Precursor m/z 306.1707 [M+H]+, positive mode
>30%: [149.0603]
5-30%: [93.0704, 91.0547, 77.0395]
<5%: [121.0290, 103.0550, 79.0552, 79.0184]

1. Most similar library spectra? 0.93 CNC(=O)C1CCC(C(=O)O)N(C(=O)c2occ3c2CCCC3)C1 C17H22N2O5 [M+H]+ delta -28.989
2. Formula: C17H23NO4
3. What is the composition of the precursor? C17H24NO4+
4. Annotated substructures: amide; alcohol; furan
5. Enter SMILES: O=C(NC1CC(O)C12CCOCC2)c1occ2c1CCCC2
6. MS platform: Bruker timsTOF Pro 2
7. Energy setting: 60 eV
8. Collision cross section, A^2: 173.0
